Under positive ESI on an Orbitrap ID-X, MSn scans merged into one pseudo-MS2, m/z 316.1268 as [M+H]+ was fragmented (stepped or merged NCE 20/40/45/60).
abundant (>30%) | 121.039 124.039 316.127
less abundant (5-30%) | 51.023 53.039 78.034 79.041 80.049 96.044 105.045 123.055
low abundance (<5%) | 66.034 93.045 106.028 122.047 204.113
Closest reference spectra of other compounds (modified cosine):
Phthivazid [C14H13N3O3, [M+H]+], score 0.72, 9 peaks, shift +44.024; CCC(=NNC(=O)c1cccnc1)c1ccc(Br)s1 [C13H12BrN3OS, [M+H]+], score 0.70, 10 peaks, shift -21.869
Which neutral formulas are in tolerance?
C14H16F3N3O2 (+0.2 ppm), C10H22ClN3O6 (-0.6 ppm), C17H15F2N3O (+3.8 ppm), C10H23FN3O3PS (+4.3 ppm), C10H18N7O3P (-4.3 ppm); 23 CHNOPSFCl formulas within 5 ppm
Neutral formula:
C14H16F3N3O2
Assigned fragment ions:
121.039 C6H5N2O+, 105.045 C6H5N2+, 80.049 C5H6N+
Inferred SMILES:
CC(C)CC1=NN(C(=O)c2ccncc2)C(O)(C(F)(F)F)C1
Exam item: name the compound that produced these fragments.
3-isobutyl-1-isonicotinoyl-5-(trifluoromethyl)-4,5-dihydro-1H-pyrazol-5-ol
